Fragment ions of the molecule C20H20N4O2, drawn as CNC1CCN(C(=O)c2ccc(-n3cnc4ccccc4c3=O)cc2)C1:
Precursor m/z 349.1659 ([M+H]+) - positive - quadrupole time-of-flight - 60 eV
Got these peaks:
strong (>30%): 102.0344 121.0288 129.0452 192.0696 221.0717
medium (5-30%): 93.0340 130.0293 166.0658 193.0761 249.0674
weak (<5%): 120.0443 139.0553 140.0502 191.0614 220.0641
